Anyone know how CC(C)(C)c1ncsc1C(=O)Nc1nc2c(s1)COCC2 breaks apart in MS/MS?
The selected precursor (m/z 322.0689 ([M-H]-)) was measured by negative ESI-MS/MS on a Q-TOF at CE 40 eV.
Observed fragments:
292.060 : 0.10 <C13H14N3OS2->; 208.056 : 0.02; 150.997 : 1.00 <C6H3N2OS->; 113.044 : 0.17; 98.020 : 0.03
CCS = 180.4
